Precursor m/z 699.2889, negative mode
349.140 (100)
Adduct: [2M-H]-
Formula: C17H22N2O6
Fragments: 349.140 C17H21N2O6-
Instrument: Bruker timsTOF Pro 2
Collision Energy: 20 eV
Ccs: 248.3
